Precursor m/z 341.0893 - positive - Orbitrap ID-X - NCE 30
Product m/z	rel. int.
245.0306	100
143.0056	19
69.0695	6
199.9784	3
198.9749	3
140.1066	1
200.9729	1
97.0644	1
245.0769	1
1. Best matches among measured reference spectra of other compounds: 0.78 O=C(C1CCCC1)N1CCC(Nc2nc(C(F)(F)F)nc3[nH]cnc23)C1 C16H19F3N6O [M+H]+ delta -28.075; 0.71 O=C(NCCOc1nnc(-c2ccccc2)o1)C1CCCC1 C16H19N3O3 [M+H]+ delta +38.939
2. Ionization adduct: [M+H]+
3. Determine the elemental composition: C16H18ClFN2OS
4. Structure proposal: O=C(C1CCCC1)N1CCN=C1SCc1c(F)cccc1Cl
